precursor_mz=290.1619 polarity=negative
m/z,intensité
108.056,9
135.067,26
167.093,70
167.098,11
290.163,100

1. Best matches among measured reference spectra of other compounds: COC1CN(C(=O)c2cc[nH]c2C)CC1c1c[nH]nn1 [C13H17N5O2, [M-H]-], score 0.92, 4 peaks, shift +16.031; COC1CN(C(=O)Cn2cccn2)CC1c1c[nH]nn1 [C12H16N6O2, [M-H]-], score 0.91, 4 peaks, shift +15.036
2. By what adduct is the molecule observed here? [M-H]-
3. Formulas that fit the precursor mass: C14H29NOS2 (+0.4 ppm), C14H21N5O2 (-1.2 ppm), C9H21F4N5O (+3.3 ppm), C13H26ClN3O2 (-7.5 ppm); 10 CHNOPSFCl formulas within 10 ppm
4. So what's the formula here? C14H21N5O2
5. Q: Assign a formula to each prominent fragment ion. 167.093 C7H11N4O-; 135.067 C6H7N4-; 108.056 C5H6N3-
6. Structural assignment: CCc1noc(C)c1CN1CC(OC)C(c2c[nH]nn2)C1
7. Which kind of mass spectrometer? Bruker timsTOF Pro 2
8. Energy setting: 20/40/60 eV combined
9. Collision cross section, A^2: 193.6
